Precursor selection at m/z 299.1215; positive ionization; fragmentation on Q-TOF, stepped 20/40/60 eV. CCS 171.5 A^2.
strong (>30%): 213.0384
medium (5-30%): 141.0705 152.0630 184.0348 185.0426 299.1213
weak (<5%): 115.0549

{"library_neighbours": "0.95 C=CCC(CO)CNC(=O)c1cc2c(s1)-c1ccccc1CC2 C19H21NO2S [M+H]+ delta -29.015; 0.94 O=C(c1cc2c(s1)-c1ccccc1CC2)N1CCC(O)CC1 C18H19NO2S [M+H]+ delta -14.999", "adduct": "[M+H]+", "formula": "C17H18N2OS", "fragments": "213.0384 C13H9OS+; 185.0426 C12H9S+; 184.0348 C12H8S+", "smiles": "O=C(c1cc2c(s1)-c1ccccc1CC2)N1CCC(N)C1"}
